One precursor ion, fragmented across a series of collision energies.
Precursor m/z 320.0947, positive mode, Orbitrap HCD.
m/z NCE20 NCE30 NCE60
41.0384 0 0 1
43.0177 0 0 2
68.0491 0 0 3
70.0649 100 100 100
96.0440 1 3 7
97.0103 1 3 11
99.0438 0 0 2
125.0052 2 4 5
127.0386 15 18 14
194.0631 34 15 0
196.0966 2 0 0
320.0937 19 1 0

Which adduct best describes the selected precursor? [M+H]+. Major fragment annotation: 194.0631 C10H12NOS+; 127.0386 C6H7O3+; 97.0103 C5H5S+; 70.0649 C4H8N+. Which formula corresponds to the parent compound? C16H17NO4S. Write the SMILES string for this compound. Cc1cc(OC2CCN(C(=O)Cc3cccs3)C2)cc(=O)o1.
